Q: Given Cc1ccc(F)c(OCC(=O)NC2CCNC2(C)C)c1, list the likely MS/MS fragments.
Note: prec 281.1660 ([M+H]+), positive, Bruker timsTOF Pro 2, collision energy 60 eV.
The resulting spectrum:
[139.0566,12] "C8H8FO+"; [125.0409,5] "C7H6FO+"; [124.0764,17]; [111.0610,14] "C7H8F+"; [109.0450,100] "C7H6F+"; [98.0973,13] "C6H12N+"; [95.0293,9] "C6H4F+"; [91.0545,22] "C7H7+"; [86.0963,6] "C5H12N+"; [83.0732,20] "C5H9N+"; [83.0294,26] "C5H4F+"; [82.0654,30] "C5H8N+"
CCS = 168.9
